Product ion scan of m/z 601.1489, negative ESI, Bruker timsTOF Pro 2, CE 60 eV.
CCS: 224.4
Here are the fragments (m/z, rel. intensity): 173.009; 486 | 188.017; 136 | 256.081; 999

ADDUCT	[2M-H]-
FORMULA	C13H16FNO4S
SMILES	Cc1cc(F)cc(S(=O)(=O)N2CC(C)C(C(=O)O)C2)c1
NAME	rac-(3R,4R)-1-(3-fluoro-5-methylbenzenesulfonyl)-4-methylpyrrolidine-3-carboxylic acid
